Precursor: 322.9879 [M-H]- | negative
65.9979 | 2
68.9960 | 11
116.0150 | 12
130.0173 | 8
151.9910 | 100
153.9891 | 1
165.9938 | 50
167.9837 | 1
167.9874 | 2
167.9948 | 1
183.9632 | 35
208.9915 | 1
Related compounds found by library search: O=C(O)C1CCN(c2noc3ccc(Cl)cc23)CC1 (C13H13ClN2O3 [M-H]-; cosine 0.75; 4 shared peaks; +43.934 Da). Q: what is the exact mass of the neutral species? 323.9947. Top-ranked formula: C11H8ClF3N2O2S. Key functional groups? amide, thioether, benzene ring, trifluoromethyl, aryl chloride. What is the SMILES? C(Sc1nc2cc(Cl)ccc2o1)C(=O)NCC(F)(F)F. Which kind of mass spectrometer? Bruker timsTOF Pro 2. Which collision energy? 60 eV. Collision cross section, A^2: 161.0.
